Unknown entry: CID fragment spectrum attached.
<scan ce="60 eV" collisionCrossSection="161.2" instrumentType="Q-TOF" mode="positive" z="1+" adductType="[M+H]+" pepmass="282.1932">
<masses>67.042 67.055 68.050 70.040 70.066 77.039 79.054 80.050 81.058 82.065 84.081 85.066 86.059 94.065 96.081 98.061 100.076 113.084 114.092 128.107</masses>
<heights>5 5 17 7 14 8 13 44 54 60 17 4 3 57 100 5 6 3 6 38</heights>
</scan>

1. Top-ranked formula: C13H23N5O2
2. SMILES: COC1CC(CN(C)C(=O)CCn2cncn2)N(C)C1
3. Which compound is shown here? N-{[(2S,4S)-4-methoxy-1-methylpyrrolidin-2-yl]methyl}-N-methyl-3-(1H-1,2,4-triazol-1-yl)propanamide
